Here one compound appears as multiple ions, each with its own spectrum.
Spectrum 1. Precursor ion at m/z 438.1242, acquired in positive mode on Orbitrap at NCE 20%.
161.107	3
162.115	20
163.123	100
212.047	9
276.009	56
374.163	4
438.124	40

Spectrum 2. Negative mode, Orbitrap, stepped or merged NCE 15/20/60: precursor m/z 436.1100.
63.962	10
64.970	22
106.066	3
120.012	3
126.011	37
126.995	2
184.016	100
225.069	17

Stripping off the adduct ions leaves 437.1169 from 438.1242 as [M+H]+, 437.1173 from 436.1100 as [M-H]-.
formula	C20H24ClN3O4S
fragments	from the [M+H]+ precursor, 276.009 C10H11ClNO4S+; 212.047 C10H11ClNO2+; 163.123 C10H15N2+; 162.115 C10H14N2+
smiles	O=C(COc1ccc(Cl)cc1)NCCS(=O)(=O)N1CCN(c2ccccc2)CC1
